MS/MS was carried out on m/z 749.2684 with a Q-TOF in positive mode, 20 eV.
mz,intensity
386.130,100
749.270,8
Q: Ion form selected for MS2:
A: [2M+Na]+
Q: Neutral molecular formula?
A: C18H19F2N3O3
